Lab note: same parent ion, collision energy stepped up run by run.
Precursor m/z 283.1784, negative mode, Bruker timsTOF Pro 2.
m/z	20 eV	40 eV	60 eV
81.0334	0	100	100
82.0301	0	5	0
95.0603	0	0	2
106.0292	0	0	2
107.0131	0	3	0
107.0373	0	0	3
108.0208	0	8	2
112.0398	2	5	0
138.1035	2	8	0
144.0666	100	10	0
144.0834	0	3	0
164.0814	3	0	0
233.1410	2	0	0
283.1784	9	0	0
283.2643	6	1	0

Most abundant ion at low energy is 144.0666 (C6H10NO3-); at high energy it is 81.0334 (C5H5O-).
Identify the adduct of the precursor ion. [M-H]-
Annotated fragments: 144.0666 C6H10NO3-, 81.0334 C5H5O-
Predicted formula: C13H24N4O3
Which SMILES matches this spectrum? COCCC(CO)NC(=O)Nc1cnn(C(C)(C)C)c1
